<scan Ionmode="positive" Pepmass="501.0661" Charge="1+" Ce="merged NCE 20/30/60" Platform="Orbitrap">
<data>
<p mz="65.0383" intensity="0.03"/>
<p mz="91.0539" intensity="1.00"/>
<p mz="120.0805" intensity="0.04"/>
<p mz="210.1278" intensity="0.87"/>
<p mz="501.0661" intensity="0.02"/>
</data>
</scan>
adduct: [M+H]+
neutral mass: 500.0597
fragments: 210.1278 C15H16N+; 120.0805 C8H10N+; 91.0539 C7H7+
formula: C23H21IN2O3
rdbe: 14
smiles: c1ccccc1CNC(Cc1ccccc1)C(=O)Nc1ccc(I)cc1C(=O)O
